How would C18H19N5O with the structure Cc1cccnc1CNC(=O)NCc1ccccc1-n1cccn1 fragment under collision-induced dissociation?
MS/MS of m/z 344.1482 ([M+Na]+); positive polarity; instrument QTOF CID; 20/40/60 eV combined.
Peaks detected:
low (0-5%): 141.078	190.022	223.076 | mid (5-30%): 147.078	157.074	159.044	174.063	196.082	222.063	222.067 | high (30-100%): 145.072	344.145
Collision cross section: 176.6
